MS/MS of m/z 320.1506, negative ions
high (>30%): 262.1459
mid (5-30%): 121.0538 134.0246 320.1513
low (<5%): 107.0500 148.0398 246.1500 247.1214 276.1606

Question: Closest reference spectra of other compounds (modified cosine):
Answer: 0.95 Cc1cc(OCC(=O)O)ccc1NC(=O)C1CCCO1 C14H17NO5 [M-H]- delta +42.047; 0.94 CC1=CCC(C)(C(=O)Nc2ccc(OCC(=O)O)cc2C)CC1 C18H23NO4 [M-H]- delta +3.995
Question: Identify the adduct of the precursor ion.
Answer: [M-H]-
Question: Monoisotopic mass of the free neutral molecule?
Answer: 321.1576
Question: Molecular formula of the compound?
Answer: C17H23NO5
Question: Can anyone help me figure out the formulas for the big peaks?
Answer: 276.1606 C16H22NO3-, 262.1459 C15H20NO3-, 134.0246 C7H4NO2-, 121.0538 C7H7NO-
Question: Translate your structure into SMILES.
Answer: Cc1cc(OCC(=O)O)ccc1NC(=O)C(C)C1CCOCC1
Question: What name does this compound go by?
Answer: 2-{3-methyl-4-[2-(oxan-4-yl)propanamido]phenoxy}acetic acid
Question: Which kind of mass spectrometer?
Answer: Bruker timsTOF Pro 2
Question: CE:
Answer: stepped 20/40/60 eV
Question: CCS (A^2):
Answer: 181.8
